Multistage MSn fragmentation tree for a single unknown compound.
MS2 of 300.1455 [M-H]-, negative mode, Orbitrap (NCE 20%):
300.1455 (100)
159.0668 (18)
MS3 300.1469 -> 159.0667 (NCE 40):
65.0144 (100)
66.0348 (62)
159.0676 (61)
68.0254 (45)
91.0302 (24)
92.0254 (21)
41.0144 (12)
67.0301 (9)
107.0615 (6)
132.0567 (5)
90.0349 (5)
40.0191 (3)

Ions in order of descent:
C15H18N5O2- -(C7H11NO2)-> C8H7N4-
- Formula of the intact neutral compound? C15H19N5O2
- Candidate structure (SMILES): O=C(NCCNc1cc(-n2cccc2)ncn1)C1CCCO1
